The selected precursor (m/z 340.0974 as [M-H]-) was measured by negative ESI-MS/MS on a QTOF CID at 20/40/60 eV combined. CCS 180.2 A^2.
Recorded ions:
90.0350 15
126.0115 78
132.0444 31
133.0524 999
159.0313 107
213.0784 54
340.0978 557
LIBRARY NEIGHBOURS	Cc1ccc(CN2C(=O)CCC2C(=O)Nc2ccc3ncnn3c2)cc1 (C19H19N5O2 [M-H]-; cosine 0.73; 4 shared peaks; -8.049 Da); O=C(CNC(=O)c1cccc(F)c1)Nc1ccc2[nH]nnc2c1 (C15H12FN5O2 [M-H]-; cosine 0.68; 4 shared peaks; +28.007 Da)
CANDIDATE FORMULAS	C17H16ClN5O (+1.0 ppm), C13H21ClFNO6 (+1.6 ppm), C15H12FN7O2 (+3.0 ppm); 77 CHNOPSFCl formulas within 10 ppm
FORMULA	C17H16ClN5O
FRAGMENTS	213.0784 C11H9N4O-, 159.0313 C7H3N4O-, 133.0524 C6H5N4-, 126.0115 C6H5ClN-
RDBE	12
SMILES	O=C(Nc1nc2cnccc2[nH]1)C1CCN(c2ccccc2Cl)C1
